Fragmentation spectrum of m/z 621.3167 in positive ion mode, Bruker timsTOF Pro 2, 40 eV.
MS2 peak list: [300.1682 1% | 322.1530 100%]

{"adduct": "[2M+Na]+", "neutral_mass": "299.1634", "formula": "C17H21N3O2", "fragments": "322.1530 C17H21N3NaO2+"}
